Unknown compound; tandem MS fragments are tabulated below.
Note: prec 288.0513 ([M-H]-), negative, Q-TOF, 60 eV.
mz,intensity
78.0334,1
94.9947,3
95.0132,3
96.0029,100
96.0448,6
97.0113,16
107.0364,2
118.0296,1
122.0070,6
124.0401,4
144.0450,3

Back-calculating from [M-H]-, 288.0513 + 1.0073 yields a neutral mass of 289.0586 Da.
Of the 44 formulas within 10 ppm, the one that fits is C12H13F2NO3S (+0.5 ppm, RDBE 6).
My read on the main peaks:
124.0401 C6H6NO2-, loss of C6H6F2OS
122.0070 C6H4NS-, loss of C6H8F2O3
97.0113 C5H5S-, loss of C7H7F2NO3
96.0448 C5H6NO-, loss of C7H6F2O2S
Substructure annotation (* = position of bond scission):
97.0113 *Cc1cccs1
The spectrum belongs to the C12H13F2NO3S compound O=C(O)C1CN(C(=O)Cc2cccs2)CC1C(F)F.
